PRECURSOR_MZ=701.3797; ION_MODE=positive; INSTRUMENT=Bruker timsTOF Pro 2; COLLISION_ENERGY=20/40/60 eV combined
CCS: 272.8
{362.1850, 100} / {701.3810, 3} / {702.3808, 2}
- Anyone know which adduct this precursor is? [2M+Na]+
- What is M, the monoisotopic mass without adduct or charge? 339.1947
- Formula: C20H25N3O2
- PRECURSOR_FORMULA: C40H50N6NaO4+
- In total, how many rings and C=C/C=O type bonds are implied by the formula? 10
